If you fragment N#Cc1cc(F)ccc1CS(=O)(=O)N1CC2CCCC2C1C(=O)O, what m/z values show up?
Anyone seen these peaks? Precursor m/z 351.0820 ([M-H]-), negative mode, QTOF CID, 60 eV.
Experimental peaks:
134.0419 100
154.0878 95
120.0258 14
114.0351 3
148.9947 3
79.9570 2
Ion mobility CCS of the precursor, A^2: 175.2
